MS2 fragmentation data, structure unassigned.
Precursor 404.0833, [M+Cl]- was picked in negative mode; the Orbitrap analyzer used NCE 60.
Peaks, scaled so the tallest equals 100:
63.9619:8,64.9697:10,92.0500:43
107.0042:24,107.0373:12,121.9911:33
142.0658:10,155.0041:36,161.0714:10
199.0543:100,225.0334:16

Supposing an [M+Cl]- ion, M works out to 404.0833 - 34.9694 = 369.1139 Da.
Note: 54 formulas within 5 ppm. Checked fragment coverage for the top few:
C11H23N5O5S2 -0.4 ppm, 92%
C13H20N7O2PS +0.6 ppm, 95%
C19H19N3O3S -2.2 ppm, 100%
C10H21FN7O3PS -2.5 ppm, 100%
C13H24ClN3O5S +3.7 ppm, 92%
Fragment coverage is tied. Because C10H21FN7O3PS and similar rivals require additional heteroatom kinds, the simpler C19H19N3O3S is chosen (-2.2 ppm; RDBE 12).
Working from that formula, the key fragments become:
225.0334 C9H9N2O3S-, loss of C10H10ClN
199.0543 C8H11N2O2S-, loss of C11H8ClNO
107.0042 C2H5NO2S-, loss of C17H14ClN2O
92.0500 C6H6N-, loss of C13H13ClN2O3S
64.9697 HO2S-, loss of C19H18ClN3O
63.9619 O2S-, loss of C19H19ClN3O
Give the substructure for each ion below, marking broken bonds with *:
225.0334 *C(=O)Nc1ccc(S(=O)(=O)NCC)cc1
199.0543 *Nc1ccc(S(=O)(=O)NCC)cc1
107.0042 *S(=O)(=O)NCC
92.0500 *Nc1ccc(*)cc1
Structure: CCNS(=O)(=O)c1ccc(NC(=O)Nc2cccc3ccccc23)cc1 (C19H19N3O3S).
